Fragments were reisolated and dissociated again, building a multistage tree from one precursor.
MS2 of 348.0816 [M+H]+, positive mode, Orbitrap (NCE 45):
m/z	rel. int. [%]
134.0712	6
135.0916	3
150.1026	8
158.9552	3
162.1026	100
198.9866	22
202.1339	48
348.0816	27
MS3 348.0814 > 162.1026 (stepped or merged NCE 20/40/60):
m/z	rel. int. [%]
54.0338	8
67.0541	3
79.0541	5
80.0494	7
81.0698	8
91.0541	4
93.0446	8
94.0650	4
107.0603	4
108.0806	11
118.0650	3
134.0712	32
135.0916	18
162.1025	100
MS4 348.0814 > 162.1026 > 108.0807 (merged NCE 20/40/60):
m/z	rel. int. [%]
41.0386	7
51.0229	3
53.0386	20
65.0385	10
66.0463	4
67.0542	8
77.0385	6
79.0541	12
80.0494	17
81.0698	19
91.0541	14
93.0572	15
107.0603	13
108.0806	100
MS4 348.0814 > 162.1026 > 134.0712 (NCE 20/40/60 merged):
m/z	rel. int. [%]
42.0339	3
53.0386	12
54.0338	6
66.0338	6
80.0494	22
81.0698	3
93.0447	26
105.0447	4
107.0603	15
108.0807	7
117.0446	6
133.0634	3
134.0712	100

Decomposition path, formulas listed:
C15H19BrN5+ -(C6H7BrN2)-> C9H12N3+ -(C2H2N2)-> C7H10N+
C15H19BrN5+ -(C6H7BrN2)-> C9H12N3+ -(C2H4)-> C7H8N3+
Based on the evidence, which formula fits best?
C15H18BrN5
Identify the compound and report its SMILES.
Brc1cnn(CC2CN(c3ncnc4c3CCCC4)C2)c1
